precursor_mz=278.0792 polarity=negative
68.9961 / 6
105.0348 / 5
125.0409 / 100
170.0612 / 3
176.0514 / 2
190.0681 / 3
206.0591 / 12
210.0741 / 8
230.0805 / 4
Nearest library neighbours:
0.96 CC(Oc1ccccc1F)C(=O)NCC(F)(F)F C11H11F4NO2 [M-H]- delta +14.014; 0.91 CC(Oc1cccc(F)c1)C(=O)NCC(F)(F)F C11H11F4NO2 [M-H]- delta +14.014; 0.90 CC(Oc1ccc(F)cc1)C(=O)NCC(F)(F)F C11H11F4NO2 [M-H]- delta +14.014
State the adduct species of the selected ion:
[M-H]-
Chemical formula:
C12H13F4NO2
Can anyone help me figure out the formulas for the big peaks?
210.0741 C11H10F2NO-, 206.0591 C9H8F4N-, 170.0612 C11H8NO-, 125.0409 C7H6FO-, 105.0348 C7H5O-, 68.9961 CF3-
Predicted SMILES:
Cc1ccc(F)c(OC(C)C(=O)NCC(F)(F)F)c1
Annotated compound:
2-(2-fluoro-5-methylphenoxy)-N-(2,2,2-trifluoroethyl)propanamide
MS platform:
Bruker timsTOF Pro 2
Which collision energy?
stepped 20/40/60 eV
CCS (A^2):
156.5
